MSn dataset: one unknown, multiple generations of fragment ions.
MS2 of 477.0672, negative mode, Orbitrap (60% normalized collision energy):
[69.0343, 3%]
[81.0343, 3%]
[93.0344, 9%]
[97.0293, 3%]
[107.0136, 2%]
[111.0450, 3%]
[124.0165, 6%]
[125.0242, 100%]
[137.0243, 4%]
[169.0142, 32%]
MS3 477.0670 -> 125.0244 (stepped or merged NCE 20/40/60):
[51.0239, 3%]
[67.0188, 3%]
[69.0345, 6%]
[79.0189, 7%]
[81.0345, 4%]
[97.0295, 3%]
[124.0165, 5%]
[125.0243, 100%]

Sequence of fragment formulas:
C21H17O13- -(C15H12O10)-> C6H5O3-
adduct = [M-H]-
formula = C21H18O13
class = Benzenoids > Benzene and substituted derivatives > Benzoic acids and derivatives
name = 3,4-Di-o-galloylshikimicacid
smiles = O=C(O)C1=CC(O)C(OC(=O)c2cc(O)c(O)c(O)c2)C(OC(=O)c2cc(O)c(O)c(O)c2)C1
reported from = Castanopsis sieboldii, Castanopsis cuspidata
